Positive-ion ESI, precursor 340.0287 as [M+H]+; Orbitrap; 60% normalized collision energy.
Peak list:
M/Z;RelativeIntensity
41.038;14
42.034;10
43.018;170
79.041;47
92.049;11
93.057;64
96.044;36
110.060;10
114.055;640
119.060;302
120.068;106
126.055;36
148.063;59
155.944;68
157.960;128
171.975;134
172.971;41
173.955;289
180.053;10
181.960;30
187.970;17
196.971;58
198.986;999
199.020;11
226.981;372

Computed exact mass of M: 339.0219
Deduce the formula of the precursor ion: C13H15BrN3O3+
For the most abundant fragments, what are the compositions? 226.981 C8H8BrN2O+; 198.986 C7H8BrN2+; 119.060 C7H7N2+; 114.055 C5H8NO2+; 43.018 C2H3O+
m/z 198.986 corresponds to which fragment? C7H8BrN2+
Determine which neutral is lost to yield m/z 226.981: C5H7NO2
Based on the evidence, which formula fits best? C13H14BrN3O3
Ring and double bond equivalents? 8
Annotated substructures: amide, pyridine, aryl bromide
Tentative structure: Cc1cc(COCC(=O)N(C)c2ccc(Br)cn2)no1
